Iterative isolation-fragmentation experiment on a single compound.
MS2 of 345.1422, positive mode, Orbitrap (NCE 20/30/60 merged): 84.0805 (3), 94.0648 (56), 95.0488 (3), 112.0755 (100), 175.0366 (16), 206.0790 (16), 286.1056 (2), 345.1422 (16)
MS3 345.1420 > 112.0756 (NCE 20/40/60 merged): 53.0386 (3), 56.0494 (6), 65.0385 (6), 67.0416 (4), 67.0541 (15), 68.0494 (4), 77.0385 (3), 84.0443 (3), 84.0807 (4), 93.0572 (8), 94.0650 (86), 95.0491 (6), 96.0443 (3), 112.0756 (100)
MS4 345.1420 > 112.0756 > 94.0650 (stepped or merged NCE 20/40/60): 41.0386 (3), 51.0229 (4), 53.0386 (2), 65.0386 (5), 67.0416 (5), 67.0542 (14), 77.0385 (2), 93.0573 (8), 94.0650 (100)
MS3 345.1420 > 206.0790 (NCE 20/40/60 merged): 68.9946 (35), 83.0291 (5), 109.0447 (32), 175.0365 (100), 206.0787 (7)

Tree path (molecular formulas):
C16H20F3N2O3+ -(C10H10F3NO2)-> C6H10NO+ -(H2O)-> C6H8N+
C16H20F3N2O3+ -(C7H9NO2)-> C9H11F3NO+
Adduct: [M+H]+
Formula: C16H19F3N2O3
Smiles: CN(Cc1ccc(OC(F)(F)F)cc1)C(=O)C1CC2OCCC2N1
Name: rac-(3aR,5R,6aR)-N-methyl-N-{[4-(trifluoromethoxy)phenyl]methyl}-hexahydro-2H-furo[3,2-b]pyrrole-5-carboxamide
